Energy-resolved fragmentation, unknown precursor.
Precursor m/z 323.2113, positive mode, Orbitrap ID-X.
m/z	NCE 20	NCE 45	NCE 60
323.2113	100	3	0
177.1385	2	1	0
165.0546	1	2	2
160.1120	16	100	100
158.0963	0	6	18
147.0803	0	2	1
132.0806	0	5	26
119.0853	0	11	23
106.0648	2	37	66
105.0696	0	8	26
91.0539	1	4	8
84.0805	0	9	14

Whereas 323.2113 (C21H27N2O+) is the most intense fragment under gentle conditions, 160.1120 (C11H14N+) prevails under harsh ones.
Question: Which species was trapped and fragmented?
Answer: [M+H]+
Question: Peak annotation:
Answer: 160.1120 C11H14N+, 158.0963 C11H12N+, 132.0806 C9H10N+, 119.0853 C9H11+, 106.0648 C7H8N+, 105.0696 C8H9+, 84.0805 C5H10N+
Question: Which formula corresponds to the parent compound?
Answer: C21H26N2O
Question: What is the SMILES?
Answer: Cc1ccccc1CCC(=O)NCC1CCCN1c1ccccc1
